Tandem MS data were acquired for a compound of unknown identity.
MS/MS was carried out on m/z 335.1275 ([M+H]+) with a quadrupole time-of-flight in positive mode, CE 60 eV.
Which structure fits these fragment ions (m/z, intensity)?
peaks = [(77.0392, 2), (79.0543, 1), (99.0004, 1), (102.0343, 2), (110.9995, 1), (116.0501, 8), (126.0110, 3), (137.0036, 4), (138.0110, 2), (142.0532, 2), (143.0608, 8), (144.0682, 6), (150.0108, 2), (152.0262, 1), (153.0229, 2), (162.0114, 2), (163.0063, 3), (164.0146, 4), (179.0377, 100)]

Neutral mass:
334.1197
Annotate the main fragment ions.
179.0377 C9H8ClN2+; 163.0063 C8H4ClN2+; 144.0682 C9H8N2+; 143.0608 C9H7N2+; 116.0501 C8H6N+
m/z 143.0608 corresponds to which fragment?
C9H7N2+
Q: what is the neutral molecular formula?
C16H19ClN4O2
Does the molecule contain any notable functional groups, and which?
alcohol, urea, benzene ring, piperidine, pyrrolidine, imidazole, aryl chloride
Compound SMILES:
C(NC(=O)N1CC2C(CO)C2C1)c1nc2cccc(Cl)c2n1C
